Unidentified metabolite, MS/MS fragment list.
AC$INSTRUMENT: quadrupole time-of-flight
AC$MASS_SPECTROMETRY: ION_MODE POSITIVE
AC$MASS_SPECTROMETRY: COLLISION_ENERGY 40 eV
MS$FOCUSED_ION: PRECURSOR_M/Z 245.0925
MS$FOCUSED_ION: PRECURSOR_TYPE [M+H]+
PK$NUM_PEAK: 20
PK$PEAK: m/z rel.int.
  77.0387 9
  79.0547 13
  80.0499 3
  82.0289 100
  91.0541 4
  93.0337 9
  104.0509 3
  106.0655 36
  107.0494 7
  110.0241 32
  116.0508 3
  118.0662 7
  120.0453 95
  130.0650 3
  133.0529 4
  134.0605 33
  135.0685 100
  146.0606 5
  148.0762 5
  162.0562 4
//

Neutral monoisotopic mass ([M+H]+): 245.0925 - 1.0073 = 244.0852 Da
Within 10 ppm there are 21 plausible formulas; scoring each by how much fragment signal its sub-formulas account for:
C13H12N2O3 +1.8 ppm, 100%
C10H13FN2O4 -2.9 ppm, 97%
C8H13ClN6O +5.3 ppm, 99%
C7H13N6O2P +6.0 ppm, 100%
Coverage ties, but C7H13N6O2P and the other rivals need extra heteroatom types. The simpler C13H12N2O3 is right (+1.8 ppm; RDBE 9).
Product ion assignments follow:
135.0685 C8H9NO+, loss of C5H4NO2
134.0605 C8H8NO+, loss of C5H5NO2
120.0453 C7H6NO+, loss of C6H7NO2
106.0655 C7H8N+, loss of C6H5NO3
82.0289 C4H4NO+, loss of C9H9NO2
Fragments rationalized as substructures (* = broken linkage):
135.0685 *N1CCOc2ccccc21
134.0605 *N1CCOc2ccccc21
82.0289 *c1cc(C)no1
Answer: C13H12N2O3, Cc1cc(C(=O)N2CCOc3ccccc32)on1
